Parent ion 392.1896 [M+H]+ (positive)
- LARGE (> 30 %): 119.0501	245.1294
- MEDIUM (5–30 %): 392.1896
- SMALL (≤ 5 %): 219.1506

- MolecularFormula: C19H23F2N5O2
- Structural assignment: Cc1ccc(C(=O)NC2CCN(C(=O)Nc3cnn(CC(F)F)c3)CC2)cc1
- MS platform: Bruker timsTOF Pro 2
- Which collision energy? 20 eV
- CCS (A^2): 195.1
